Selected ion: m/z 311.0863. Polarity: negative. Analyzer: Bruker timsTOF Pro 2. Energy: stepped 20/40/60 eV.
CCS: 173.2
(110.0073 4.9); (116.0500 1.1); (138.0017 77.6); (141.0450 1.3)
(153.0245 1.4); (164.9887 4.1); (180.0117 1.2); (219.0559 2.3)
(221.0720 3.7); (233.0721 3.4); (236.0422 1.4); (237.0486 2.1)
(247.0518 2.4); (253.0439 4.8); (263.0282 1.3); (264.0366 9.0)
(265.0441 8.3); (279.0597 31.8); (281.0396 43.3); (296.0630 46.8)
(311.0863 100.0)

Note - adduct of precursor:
[M-H]-
State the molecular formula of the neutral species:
C17H16N2O2S
Peak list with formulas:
296.0630 C16H12N2O2S-; 281.0396 C15H9N2O2S-; 279.0597 C16H11N2OS-; 265.0441 C15H9N2OS-; 264.0366 C15H8N2OS-
Identify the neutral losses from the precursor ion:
CH3 (a methyl radical) to 296.0630, CH4O (methanol) to 279.0597
Structure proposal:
COc1cc(SC)ccc1NC(=O)c1cccc2cc[nH]c12
Title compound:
N-[2-methoxy-4-(methylsulfanyl)phenyl]-1H-indole-7-carboxamide
